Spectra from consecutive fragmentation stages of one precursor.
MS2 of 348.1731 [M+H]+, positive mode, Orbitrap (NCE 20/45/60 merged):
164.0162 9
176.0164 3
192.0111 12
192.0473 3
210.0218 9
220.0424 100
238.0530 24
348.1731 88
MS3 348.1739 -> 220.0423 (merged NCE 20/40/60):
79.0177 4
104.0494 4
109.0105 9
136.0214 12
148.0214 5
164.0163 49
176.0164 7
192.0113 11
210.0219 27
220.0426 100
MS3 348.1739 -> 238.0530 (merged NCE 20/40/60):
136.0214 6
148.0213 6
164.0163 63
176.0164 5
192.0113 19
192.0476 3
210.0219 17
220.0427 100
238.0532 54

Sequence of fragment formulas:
C18H26N3O2S+ -(C7H16N2)-> C11H10NO2S+
formula	C18H25N3O2S
smiles	CCn1ccc2sc(C)c(C(=O)N3CCN(C(C)C)CC3)c2c1=O
name	5-ETHYL-2-METHYL-3-[4-(PROPAN-2-YL)PIPERAZINE-1-CARBONYL]-4H,5H-THIENO[3,2-C]PYRIDIN-4-ONE
